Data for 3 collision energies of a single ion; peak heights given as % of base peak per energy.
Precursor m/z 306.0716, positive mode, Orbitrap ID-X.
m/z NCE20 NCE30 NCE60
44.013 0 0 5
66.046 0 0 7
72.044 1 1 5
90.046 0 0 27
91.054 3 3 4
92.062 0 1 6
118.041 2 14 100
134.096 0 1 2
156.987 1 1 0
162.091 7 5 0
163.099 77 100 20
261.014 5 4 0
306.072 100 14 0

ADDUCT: [M+H]+
FRAGMENTS: 163.099 C10H13NO+; 90.046 C7H6+
FORMULA: C16H16ClNOS
SMILES: CCNC(=O)c1ccc(CSc2ccc(Cl)cc2)cc1
NAME: 4-{[(4-chlorophenyl)sulfanyl]methyl}-N-ethylbenzamide
